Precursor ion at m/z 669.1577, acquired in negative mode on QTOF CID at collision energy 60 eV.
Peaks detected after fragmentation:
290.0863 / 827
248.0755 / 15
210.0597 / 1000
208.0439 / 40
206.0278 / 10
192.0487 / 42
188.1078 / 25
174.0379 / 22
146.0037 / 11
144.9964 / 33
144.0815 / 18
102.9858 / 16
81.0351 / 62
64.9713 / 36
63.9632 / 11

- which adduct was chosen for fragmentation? [2M-H]-
- Deduce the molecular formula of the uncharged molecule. C16H17NO5S
- Give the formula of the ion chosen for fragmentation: C32H33N2O10S2-
- Major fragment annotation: 290.0863 C15H16NO3S-; 210.0597 C10H12NO2S-; 208.0439 C10H10NO2S-; 192.0487 C10H10NOS-; 144.9964 C5H5O3S-; 81.0351 C5H5O-; 64.9713 HO2S-
- Please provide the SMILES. C1(C(NS(=O)(=O)c2cc(C(=O)O)oc2C)c2ccccc2)CC1
